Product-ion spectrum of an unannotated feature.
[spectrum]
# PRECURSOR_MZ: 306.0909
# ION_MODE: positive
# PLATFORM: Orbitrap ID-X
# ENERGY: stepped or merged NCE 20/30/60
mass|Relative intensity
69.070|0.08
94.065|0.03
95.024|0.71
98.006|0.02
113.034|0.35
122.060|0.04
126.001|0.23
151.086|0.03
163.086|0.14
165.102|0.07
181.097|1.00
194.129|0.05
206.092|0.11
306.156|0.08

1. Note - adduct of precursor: [M+H]+
2. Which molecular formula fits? C14H15N3O3S
3. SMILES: O=C(O)c1csc(NC(=O)c2ccn(C3CCCC3)n2)c1
